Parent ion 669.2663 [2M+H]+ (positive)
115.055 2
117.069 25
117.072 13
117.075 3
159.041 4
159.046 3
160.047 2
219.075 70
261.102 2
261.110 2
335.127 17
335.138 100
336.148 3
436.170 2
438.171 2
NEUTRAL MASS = 334.1293
FORMULA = C18H17F3N2O
FRAGMENTS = 159.041 C8H6F3+, 117.069 C9H9+
GROUPS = urea, benzene ring, trifluoromethyl
SMILES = O=C(NCc1ccc(C(F)(F)F)cc1)NC1CCc2ccccc21
INSTRUMENT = Bruker timsTOF Pro 2
COLLISION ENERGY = stepped 20/40/60 eV
CCS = 252.1
